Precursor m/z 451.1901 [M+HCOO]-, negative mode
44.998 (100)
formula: C22H23FN6O
smiles: Cc1cc(N2CCC(Cn3cnc4cc(F)ccc4c3=O)CC2)n2nc(C)cc2n1
instrument: Orbitrap ID-X
collision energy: NCE 60%
